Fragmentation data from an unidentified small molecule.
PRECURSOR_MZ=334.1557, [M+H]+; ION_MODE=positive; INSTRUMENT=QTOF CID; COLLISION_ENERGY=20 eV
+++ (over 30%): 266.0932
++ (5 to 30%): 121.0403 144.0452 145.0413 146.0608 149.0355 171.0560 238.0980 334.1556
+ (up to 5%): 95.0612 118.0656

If [M+H]+ is correct, the neutral compound is 334.1557 - 1.0073 = 333.1484 Da.
A 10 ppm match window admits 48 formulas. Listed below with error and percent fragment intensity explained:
C20H19N3O2 +2.1 ppm, 97%
C10H17F2N9O2 +3.3 ppm, 95%
C15H20ClN7 +4.7 ppm, 86%
C13H16FN9O +6.7 ppm, 90%
Parsimony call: C20H19N3O2 (+2.1 ppm, RDBE 13) beats C10H17F2N9O2, which covers the fragments equally but needs more heteroatom kinds.
Subformula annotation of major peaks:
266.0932 C15H12N3O2+, loss of C5H8
238.0980 C14H12N3O+, loss of C6H8O
171.0560 C10H7N2O+, loss of C10H13NO
146.0608 C9H8NO+, loss of C11H12N2O
145.0413 C8H5N2O+, loss of C12H15NO
144.0452 C9H6NO+, loss of C11H14N2O
121.0403 C6H5N2O+, loss of C14H15NO
118.0656 C8H8N+, loss of C12H12N2O2
95.0612 C5H7N2+, loss of C15H13NO2
Which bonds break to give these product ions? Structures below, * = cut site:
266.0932 *N(C(=O)c1cc(-c2ccccc2)no1)c1ccccn1
146.0608 *c1cc(-c2ccccc2)no1
144.0452 *c1cc(-c2ccccc2)no1
121.0403 *C(=O)N(*)c1ccccn1
Assigned: N-cyclopentyl-3-phenyl-N-(pyridin-2-yl)-1,2-oxazole-5-carboxamide / C20H19N3O2 / O=C(c1cc(-c2ccccc2)no1)N(c1ccccn1)C1CCCC1
